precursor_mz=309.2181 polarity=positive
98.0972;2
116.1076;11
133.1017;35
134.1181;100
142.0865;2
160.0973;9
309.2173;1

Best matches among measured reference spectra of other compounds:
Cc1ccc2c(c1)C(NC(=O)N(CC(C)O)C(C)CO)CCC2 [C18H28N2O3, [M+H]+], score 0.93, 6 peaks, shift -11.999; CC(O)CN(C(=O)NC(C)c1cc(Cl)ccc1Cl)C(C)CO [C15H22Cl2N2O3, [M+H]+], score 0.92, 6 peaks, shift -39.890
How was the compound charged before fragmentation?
[M+H]+
Which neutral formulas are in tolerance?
C17H28N2O3 (+2.7 ppm), C16H33ClO3 (-3.2 ppm), C17H28F4 (-6.1 ppm); 14 CHNOPSFCl formulas within 10 ppm
Give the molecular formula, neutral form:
C17H28N2O3
Fragment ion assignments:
134.1181 C6H16NO2+; 133.1017 C10H13+; 116.1076 C6H14NO+
Best-matching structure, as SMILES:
Cc1cc(C)c(CNC(=O)N(CC(C)O)C(C)CO)c(C)c1
Title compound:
3-(1-hydroxypropan-2-yl)-3-(2-hydroxypropyl)-1-[(2,4,6-trimethylphenyl)methyl]urea
Instrument:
Bruker timsTOF Pro 2
Which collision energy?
20 eV
CCS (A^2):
178.1
